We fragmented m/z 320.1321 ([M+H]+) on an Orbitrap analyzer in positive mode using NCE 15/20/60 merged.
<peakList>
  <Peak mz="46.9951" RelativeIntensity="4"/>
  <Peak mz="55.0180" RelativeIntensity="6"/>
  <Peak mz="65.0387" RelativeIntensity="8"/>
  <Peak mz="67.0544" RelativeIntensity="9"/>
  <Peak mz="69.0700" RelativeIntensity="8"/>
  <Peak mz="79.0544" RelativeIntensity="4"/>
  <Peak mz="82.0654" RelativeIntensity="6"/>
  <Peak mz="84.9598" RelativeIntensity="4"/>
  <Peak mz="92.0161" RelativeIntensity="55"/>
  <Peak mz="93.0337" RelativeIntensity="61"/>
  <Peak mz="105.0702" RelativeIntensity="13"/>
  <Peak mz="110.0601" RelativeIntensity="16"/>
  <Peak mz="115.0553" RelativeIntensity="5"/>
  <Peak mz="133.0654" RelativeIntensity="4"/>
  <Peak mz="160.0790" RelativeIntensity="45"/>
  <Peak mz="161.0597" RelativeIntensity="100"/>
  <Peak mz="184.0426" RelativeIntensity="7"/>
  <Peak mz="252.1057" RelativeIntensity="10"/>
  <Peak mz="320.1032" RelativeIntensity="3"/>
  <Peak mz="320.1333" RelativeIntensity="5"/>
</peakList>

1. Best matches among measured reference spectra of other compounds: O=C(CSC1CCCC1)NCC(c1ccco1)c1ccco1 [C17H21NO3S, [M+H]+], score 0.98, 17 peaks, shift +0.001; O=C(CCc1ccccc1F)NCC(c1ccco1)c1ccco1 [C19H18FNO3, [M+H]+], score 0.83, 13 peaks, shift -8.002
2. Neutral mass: 319.1242
3. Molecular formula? C17H21NO3S
4. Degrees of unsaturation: 8
5. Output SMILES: c1ccc(C(=O)NCC2(c3ccc(C(C)O)s3)CCCC2)o1
